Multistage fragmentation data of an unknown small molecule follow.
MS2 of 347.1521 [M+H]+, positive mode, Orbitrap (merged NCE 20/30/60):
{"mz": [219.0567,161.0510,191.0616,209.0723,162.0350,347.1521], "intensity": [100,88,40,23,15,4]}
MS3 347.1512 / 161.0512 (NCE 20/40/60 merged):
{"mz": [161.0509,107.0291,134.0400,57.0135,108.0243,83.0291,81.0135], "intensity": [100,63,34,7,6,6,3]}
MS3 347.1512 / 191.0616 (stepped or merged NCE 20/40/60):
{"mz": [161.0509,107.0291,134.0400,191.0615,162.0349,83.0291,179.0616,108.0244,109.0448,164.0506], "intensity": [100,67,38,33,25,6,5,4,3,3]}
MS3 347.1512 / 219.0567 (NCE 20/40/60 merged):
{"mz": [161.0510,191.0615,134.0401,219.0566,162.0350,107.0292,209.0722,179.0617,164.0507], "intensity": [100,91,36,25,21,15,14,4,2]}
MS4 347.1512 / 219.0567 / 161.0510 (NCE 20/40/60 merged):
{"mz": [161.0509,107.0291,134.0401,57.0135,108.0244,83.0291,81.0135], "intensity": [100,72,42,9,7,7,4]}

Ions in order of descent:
C17H20FN4O3+, minus C8H14N2O3 gives C9H6FN2+
C17H20FN4O3+, minus C7H12N2O2 gives C10H8FN2O+
C17H20FN4O3+, minus C6H12N2O gives C11H8FN2O2+, minus C2H2O2 gives C9H6FN2+
formula	C17H19FN4O3
smiles	CC(=O)N1CCN(C(=O)Cn2cnc3cc(F)c(C)cc3c2=O)CC1
